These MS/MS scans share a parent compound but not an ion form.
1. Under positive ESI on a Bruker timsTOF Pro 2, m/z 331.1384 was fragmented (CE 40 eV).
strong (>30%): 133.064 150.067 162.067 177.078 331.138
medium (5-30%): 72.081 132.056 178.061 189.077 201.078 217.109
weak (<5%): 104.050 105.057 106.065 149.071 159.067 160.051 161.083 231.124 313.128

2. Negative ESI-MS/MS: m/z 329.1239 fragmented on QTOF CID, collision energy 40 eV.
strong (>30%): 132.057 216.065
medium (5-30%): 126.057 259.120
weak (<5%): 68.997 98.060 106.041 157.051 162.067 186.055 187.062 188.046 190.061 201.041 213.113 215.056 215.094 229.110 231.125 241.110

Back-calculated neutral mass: 330.1311 from 331.1384 as [M+H]+, 330.1312 from 329.1239 as [M-H]-.
Question: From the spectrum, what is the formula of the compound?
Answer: C14H17F3N4O2
Question: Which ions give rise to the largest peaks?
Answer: from the [M-H]- precursor, 259.120 C13H15N4O2-; 187.062 C9H7N4O-; 157.051 C8H5N4-; 132.057 C7H6N3-; 126.057 C6H8NO2-
Question: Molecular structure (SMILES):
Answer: Cc1[nH]nc2ncc(C(=O)NC(C(C)C)C(O)C(F)(F)F)cc12
